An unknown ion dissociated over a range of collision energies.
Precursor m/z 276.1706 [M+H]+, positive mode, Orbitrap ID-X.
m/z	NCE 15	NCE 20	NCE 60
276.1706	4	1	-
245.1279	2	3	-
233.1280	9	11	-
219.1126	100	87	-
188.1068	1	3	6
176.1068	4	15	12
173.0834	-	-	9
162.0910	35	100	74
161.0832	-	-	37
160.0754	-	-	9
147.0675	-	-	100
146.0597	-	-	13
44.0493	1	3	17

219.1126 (C12H15N2O2+) is most intense at low collision energy but is overtaken by 147.0675 (C9H9NO+) at high collision energy.
1. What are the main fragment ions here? 233.1280 C13H17N2O2+, 219.1126 C12H15N2O2+, 176.1068 C11H14NO+, 162.0910 C10H12NO+, 161.0832 C10H11NO+, 147.0675 C9H9NO+, 146.0597 C9H8NO+, 44.0493 C2H6N+
2. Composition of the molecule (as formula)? C15H21N3O2
3. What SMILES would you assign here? CNC(=O)Oc1ccc2c(c1)C1(C)CCN(C)C1N2C
4. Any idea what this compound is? physostigmine
